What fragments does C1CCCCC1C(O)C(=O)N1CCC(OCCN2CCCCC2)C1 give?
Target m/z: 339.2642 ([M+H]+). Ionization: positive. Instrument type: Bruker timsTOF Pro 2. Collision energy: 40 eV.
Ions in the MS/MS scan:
strong (>30%): 112.1124
medium (5-30%): 339.2649 199.1810 227.1754 95.0858 225.1601 130.1231
weak (<5%): 192.1388 70.0650 164.1437 321.2547 84.0805 114.0915
